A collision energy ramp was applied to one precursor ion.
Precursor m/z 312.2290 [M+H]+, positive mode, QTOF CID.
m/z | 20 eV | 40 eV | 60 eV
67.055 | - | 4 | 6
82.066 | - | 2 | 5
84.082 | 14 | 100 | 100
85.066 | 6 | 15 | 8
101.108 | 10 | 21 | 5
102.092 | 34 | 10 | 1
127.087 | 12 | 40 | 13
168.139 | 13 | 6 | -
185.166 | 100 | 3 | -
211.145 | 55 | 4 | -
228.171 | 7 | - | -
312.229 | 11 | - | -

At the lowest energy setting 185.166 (C10H21N2O+) is the base peak; at the highest, 84.082 (C5H10N+) is.
FORMULA	C16H29N3O3
SMILES	CC(C)CC(=O)N1CCC(NC(=O)NC2CCOCC2)CC1
